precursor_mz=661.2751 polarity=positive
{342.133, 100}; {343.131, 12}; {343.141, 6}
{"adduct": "[2M+Na]+", "formula": "C18H17N5O", "fragments": "342.133 C18H17N5NaO+", "instrument": "Bruker timsTOF Pro 2", "collision_energy": "60 eV", "ccs": "261.7"}
